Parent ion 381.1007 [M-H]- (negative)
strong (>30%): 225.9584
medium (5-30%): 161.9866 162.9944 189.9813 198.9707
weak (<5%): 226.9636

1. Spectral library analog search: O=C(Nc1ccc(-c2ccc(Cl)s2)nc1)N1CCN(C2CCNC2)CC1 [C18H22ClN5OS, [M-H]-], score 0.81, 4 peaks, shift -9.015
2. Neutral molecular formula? C16H20Cl2N6O
3. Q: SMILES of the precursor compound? CC1CCCN(C(=O)Nc2cnn(-c3ncc(Cl)cc3Cl)c2)C1CN
4. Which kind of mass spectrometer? Bruker timsTOF Pro 2
5. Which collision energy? 60 eV
6. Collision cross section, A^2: 197.4
